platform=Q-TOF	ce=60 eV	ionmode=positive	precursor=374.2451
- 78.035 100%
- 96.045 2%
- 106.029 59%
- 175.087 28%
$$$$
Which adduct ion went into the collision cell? [M+H]+. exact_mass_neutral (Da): 373.2365. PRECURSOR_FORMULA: C21H32N3O3+. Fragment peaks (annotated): 175.087 C10H11N2O+; 106.029 C6H4NO+; 78.035 C5H4N+. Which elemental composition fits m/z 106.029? C6H4NO+. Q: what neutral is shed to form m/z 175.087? C11H21NO2. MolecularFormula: C21H31N3O3. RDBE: 8. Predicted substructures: amide, pyridine, pyrrolidine. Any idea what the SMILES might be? CCCOC1(CNC(=O)C2CCCN2C(=O)c2ccccn2)CCCCC1.
